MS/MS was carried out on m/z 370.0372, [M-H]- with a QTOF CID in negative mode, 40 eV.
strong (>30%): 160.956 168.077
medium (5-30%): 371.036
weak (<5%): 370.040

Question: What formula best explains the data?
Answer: C15H15Cl2N3O4
Question: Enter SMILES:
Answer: O=C(COc1ccc(Cl)cc1Cl)N1CCC(c2n[nH]c(=O)o2)CC1
